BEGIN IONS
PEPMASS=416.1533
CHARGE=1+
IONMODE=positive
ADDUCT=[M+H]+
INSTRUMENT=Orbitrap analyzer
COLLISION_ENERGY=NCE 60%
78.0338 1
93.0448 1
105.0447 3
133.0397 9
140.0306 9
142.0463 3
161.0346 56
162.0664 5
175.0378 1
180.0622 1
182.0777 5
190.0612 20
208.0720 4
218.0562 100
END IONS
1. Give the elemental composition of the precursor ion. C20H20F2N5O3+
2. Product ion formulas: 218.0562 C10H8N3O3+; 190.0612 C9H8N3O2+; 182.0777 C10H10F2N+; 161.0346 C8H5N2O2+; 140.0306 C7H4F2N+
3. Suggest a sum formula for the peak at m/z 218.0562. C10H8N3O3+
4. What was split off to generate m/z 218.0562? C10H12F2N2
5. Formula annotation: C20H19F2N5O3
6. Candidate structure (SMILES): Cn1c(=O)c2cc(C(=O)NC3CCN(c4ccc(F)cc4F)C3)cnc2n(C)c1=O
